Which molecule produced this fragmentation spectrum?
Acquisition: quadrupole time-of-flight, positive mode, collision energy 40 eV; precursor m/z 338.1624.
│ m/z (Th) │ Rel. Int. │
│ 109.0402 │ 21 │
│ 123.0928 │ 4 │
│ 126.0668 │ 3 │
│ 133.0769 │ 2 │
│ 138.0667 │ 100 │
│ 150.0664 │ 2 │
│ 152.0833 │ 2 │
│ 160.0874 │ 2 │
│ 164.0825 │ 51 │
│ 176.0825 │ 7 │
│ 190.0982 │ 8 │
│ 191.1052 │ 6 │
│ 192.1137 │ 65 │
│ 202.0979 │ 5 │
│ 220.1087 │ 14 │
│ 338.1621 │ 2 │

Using [M+H]+, the arithmetic 338.1624 - 1.0073 gives 337.1551 Da for M.
Of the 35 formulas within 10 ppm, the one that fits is C18H19N5O2 (+3.7 ppm, RDBE 12).
Working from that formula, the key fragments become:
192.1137 C10H14N3O+, loss of C8H6N2O
190.0982 C10H12N3O+, loss of C8H8N2O
164.0825 C8H10N3O+, loss of C10H10N2O
138.0667 C6H8N3O+, loss of C12H12N2O
109.0402 C5H5N2O+, loss of C13H15N3O
This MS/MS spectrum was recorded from COc1ccnc(N2CCC(c3nc(-c4ccccc4)no3)CC2)n1, which has the formula C18H19N5O2.
Heads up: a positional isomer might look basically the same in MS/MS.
